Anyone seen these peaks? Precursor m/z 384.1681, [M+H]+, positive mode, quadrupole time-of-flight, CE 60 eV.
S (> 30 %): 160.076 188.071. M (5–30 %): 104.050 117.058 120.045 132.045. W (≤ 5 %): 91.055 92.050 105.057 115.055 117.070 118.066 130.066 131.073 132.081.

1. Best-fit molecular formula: C19H21N5O4
2. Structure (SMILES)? O=C(O)c1cn(C2CCCN(C(=O)c3ccc(N4CCCC4=O)cc3)C2)nn1
3. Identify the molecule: 1-{1-[4-(2-oxopyrrolidin-1-yl)benzoyl]piperidin-3-yl}-1H-1,2,3-triazole-4-carboxylic acid
